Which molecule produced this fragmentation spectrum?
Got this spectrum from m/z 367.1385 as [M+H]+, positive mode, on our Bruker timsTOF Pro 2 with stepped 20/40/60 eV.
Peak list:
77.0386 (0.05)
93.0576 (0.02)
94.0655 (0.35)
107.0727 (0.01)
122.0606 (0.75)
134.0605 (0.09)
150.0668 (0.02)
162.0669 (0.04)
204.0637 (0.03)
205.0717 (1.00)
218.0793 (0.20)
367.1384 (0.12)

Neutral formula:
C17H17F3N4O2
Compound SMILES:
Cc1ccc(NCc2cc(-c3cnn(C)c3)no2)c(OCC(F)(F)F)c1
